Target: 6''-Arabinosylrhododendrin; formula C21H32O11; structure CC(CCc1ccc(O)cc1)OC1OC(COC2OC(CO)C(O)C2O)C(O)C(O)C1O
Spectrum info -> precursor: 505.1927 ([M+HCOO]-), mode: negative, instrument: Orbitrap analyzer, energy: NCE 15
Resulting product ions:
> 30 %: 459.1848
5–30 %: 327.1425
≤ 5 %: 51.0226
